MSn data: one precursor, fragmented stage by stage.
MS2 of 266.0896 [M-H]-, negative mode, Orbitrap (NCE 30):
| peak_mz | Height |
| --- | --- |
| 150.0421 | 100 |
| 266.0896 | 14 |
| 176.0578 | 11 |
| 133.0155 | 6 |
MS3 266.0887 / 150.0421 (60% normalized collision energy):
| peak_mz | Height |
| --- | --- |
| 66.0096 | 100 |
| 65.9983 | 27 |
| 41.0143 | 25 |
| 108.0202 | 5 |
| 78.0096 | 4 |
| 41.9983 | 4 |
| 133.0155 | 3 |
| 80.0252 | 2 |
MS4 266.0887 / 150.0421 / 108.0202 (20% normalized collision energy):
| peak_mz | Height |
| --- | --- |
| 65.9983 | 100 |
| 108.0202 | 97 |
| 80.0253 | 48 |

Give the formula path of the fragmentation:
C10H12N5O4-, minus C5H8O3 gives C5H4N5O-, minus CH2N2 gives C4H2N3O-
Q: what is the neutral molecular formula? C10H13N5O4. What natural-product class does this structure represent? Carbohydrates / Nucleosides / Purine nucleos(t)ides. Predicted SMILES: Nc1nc(=O)c2ncn(C3CC(O)C(CO)O3)c2[nH]1. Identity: Deoxyguanosine. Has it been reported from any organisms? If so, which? Homo sapiens, Ctenodiscus crispatus.
